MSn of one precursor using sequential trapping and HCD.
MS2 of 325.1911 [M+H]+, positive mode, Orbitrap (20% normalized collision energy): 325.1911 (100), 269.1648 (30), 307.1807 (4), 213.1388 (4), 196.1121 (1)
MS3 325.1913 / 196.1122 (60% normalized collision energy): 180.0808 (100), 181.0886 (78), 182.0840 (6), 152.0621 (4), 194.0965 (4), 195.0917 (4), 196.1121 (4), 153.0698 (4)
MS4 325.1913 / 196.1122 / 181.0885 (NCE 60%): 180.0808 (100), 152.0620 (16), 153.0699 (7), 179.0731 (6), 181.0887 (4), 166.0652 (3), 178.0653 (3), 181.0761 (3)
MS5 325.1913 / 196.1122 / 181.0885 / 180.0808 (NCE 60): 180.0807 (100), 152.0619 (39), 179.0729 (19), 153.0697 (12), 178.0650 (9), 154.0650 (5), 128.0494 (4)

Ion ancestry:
C20H25N2O2+, minus C6H11NO2 gives C14H14N+, minus CH3 gives C13H11N+, minus H gives C13H10N+
{"formula": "C20H24N2O2", "smiles": "CCC(=O)Nc1ccc(-c2ccc(NC(=O)CC)c(C)c2)cc1C"}
